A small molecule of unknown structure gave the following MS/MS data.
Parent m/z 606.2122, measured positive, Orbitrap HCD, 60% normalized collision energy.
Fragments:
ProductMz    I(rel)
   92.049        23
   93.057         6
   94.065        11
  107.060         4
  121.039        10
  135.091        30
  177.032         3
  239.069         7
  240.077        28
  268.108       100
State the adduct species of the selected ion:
[M+H]+
MolecularFormula:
C32H27F4N5O3
What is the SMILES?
CCOc1ccc(-n2c(C(C)N(Cc3cccnc3)C(=O)Cc3ccc(F)c(C(F)(F)F)c3)nc3ncccc3c2=O)cc1
